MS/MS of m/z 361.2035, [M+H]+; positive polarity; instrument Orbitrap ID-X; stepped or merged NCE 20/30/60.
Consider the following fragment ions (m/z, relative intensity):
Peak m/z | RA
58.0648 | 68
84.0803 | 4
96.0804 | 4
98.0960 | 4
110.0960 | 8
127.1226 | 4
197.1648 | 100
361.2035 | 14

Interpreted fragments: 197.1648 C11H21N2O+, 127.1226 C7H15N2+, 110.0960 C7H12N+, 98.0960 C6H12N+, 96.0804 C6H10N+, 84.0803 C5H10N+, 58.0648 C3H8N+. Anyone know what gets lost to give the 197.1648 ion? C8H5FN2O. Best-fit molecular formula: C19H25FN4O2. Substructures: amide; tertiary amine; benzene ring; piperidine; aryl fluoride. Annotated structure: C1CCC(CNC(=O)C(C)C)CN1Cc1nc(-c2ccc(F)cc2)no1.
